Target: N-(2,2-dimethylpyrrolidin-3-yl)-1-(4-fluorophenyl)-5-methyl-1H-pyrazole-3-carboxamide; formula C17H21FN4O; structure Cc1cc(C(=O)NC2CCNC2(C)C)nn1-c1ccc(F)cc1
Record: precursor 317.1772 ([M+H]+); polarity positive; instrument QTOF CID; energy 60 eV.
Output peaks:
strong (above 30% of base peak): 134.0408 160.0436 203.0620
medium (5-30%): 107.0296 148.0563 174.0593 175.0668 202.0778
